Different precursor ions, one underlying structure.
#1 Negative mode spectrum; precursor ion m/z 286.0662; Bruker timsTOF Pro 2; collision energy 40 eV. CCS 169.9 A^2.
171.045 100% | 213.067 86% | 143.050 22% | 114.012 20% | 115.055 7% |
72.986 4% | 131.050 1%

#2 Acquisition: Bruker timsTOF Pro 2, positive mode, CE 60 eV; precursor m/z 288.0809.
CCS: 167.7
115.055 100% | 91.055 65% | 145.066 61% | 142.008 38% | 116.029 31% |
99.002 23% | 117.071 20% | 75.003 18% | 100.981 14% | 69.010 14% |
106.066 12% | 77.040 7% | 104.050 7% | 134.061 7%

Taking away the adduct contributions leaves 287.0735 from 286.0662 as [M-H]-, 287.0736 from 288.0809 as [M+H]+.
Which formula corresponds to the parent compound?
C14H13N3O2S
For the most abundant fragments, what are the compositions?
from the [M-H]- precursor, 171.045 C11H7O2-; 143.050 C10H7O-; 115.055 C9H7-; 114.012 C3H4N3S-
Tentative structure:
Cc1ccc2occ(CC(=O)Nc3nnc(C)s3)c2c1
